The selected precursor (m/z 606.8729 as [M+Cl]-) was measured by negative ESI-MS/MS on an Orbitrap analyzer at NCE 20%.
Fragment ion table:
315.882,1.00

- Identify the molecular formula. C16H8Br2F6N6O
- 2D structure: O=C(Nc1cc(C(F)(F)F)cc(C(F)(F)F)c1)Nc1c(Br)cc(Br)cc1-c1nn[nH]n1
